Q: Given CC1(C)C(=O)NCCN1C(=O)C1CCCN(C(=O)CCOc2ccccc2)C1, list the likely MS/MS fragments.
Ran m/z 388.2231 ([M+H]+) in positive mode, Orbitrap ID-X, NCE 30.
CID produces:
112.0756	100	C6H10NO+
260.1281	66	C15H18NO3+
166.0863	48	C9H12NO2+
84.0807	47	C5H10N+
232.1333	37	C14H18NO2+
130.0862	6	C6H12NO2+
138.0914	5	C8H12NO+
240.1708	5	C12H22N3O2+
294.1815	4	C15H24N3O3+
303.1702	4	C17H23N2O3+
129.1022	3	C6H13N2O+
149.0598	3	C9H9O2+
360.2274	3	C20H30N3O3+
388.2228	3	C21H30N3O4+
